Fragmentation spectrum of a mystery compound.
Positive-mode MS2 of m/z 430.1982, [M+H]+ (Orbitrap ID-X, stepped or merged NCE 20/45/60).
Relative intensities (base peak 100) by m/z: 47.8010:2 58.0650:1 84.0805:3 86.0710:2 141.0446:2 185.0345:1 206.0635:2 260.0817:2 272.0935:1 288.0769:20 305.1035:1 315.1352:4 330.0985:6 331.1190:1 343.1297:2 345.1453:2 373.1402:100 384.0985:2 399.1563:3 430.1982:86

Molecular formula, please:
C23H23N7O2
Which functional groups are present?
tertiary amine; aniline nitrogen; benzene ring; piperazine; pyrazole; pyrimidine
Deduced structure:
CN1CCN(c2nc(Nc3ccc4c(c3)OCO4)c3cnn(-c4ccccc4)c3n2)CC1
Molecule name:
N-(2H-1,3-benzodioxol-5-yl)-6-(4-methylpiperazin-1-yl)-1-phenyl-1H-pyrazolo[3,4-d]pyrimidin-4-amine
